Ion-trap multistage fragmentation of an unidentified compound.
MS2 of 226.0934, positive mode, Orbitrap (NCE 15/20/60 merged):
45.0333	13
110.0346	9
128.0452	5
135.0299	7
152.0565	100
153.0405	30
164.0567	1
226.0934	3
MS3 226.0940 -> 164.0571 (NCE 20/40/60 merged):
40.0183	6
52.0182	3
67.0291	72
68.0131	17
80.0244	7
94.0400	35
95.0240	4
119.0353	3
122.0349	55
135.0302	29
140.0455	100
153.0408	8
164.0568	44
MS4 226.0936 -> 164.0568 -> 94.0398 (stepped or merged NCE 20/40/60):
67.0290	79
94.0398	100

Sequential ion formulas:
C8H12N5O3+ -(C2H6O2)-> C6H6N5O+
{"adduct": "[M+H]+", "formula": "C8H11N5O3", "np_class": "Alkaloids / Pseudoalkaloids", "smiles": "C(OCCO)n1cnc2c(=O)nc(N)[nH]c21", "name": "acyclovir"}
